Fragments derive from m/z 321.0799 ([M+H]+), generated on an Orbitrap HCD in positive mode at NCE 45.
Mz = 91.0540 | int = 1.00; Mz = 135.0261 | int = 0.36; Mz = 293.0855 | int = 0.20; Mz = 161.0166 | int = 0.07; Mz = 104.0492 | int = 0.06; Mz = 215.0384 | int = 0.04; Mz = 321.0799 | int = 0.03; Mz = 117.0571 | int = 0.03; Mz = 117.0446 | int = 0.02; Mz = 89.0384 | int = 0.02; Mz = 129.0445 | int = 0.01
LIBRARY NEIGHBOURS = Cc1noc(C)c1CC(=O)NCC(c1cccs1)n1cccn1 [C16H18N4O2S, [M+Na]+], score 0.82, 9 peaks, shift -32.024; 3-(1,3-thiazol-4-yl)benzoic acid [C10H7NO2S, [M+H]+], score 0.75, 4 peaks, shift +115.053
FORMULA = C17H12N4OS
FRAGMENTS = 293.0855 C16H13N4S+, 215.0384 C10H7N4S+, 91.0540 C7H7+
DIAGNOSTIC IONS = 91.0540 = benzyl/tropylium
SMILES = c1ccccc1-c1nnc2sc(Cc3ccccc3)nn2c1=O
